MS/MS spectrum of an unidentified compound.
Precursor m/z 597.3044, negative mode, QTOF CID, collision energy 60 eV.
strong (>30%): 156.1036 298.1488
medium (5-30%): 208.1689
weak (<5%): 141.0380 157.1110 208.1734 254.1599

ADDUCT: [2M-H]-
NEUTRAL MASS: 299.1555
PRECURSOR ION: C30H49N2O6S2-
FRAGMENTS: 298.1488 C15H24NO3S-; 208.1689 C13H22NO-; 156.1036 C8H14NO2-
FORMULA: C15H25NO3S
RDBE: 4
GROUPS: carboxylic acid; amide; thioether; piperidine
SMILES: O=C(O)CCC1CCCN(C(=O)CC2CCSCC2)C1
